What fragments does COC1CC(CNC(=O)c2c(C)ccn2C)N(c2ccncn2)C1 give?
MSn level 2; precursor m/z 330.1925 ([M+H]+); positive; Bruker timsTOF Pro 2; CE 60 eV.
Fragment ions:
strong (>30%): 135.0926 122.0608 111.0461 109.0395 91.0539 81.0348
